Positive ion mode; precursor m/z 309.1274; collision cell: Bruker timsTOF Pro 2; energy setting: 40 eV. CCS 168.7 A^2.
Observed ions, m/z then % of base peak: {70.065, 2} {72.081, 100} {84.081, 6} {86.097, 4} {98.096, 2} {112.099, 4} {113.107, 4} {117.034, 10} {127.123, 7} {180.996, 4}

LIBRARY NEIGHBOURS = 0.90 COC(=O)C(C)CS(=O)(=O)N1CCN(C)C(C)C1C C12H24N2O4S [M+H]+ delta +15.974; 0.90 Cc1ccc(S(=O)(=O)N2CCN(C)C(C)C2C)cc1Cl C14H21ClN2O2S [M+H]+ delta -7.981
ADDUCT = [M+H]+
FORMULA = C15H20N2O3S
GROUPS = tertiary amine; sulfonamide; benzene ring; piperazine; furan
NAME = 1-(1-benzofuran-7-sulfonyl)-4-ethyl-2-methylpiperazine
SMILES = CCN1CCN(S(=O)(=O)c2cccc3ccoc23)C(C)C1
